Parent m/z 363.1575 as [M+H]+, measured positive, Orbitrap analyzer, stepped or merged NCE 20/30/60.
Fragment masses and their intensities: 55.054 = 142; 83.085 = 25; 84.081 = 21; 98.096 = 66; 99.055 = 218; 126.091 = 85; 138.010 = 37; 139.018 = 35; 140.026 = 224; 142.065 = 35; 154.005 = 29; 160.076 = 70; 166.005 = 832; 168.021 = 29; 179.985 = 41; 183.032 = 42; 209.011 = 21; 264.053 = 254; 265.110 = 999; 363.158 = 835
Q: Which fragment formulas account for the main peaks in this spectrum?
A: 265.110 C14H18ClN2O+; 264.053 C12H11ClN3O2+; 166.005 C8H5ClNO+
Q: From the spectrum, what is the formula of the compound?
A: C18H23ClN4O2
Q: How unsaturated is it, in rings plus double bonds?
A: 9
Q: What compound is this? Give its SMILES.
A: c1(CC)nnc(CNc2ccc(C(=O)N3CCCCC3C)c(Cl)c2)o1
Q: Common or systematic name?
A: 3-chloro-N-[(5-ethyl-1,3,4-oxadiazol-2-yl)methyl]-4-(2-methylpiperidine-1-carbonyl)aniline
